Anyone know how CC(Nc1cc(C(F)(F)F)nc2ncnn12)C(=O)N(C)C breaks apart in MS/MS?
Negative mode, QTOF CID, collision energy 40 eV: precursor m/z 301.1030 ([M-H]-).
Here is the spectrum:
228.050 100
160.013 32
243.062 29
187.024 27
174.015 24
285.072 24
201.039 17
202.038 13
214.035 9
133.052 9
190.074 8
301.102 5
200.018 4
201.026 4
209.050 3
66.010 3
147.005 2
Ion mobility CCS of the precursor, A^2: 163.4
